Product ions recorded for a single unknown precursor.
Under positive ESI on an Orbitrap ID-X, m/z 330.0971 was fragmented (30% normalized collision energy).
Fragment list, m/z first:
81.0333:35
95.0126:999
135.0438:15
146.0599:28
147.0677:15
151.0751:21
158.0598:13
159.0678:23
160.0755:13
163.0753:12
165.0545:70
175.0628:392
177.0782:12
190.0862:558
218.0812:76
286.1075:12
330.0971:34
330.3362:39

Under [M+H]+, neutral M equals 330.0971 - 1.0073 = 329.0898 Da.
34 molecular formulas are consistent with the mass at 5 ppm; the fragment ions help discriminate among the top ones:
C15H17F2NO3S +0.3 ppm, 100%
C17H15NO6 -0.3 ppm, 100%
C12H16ClN5O4 +2.3 ppm, 99%
Rather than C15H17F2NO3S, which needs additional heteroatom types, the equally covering C17H15NO6 is selected (-0.3 ppm, RDBE 11).
Annotated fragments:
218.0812 C12H12NO3+, loss of C5H4O3
190.0862 C11H12NO2+, loss of C6H4O4
175.0628 C10H9NO2+, loss of C7H7O4
95.0126 C5H3O2+, loss of C12H13NO4
81.0333 C5H5O+, loss of C12H11NO5
Result: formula C17H15NO6, SMILES COc1ccc(-c2cc(COC(=O)c3ccco3)no2)cc1OC
Some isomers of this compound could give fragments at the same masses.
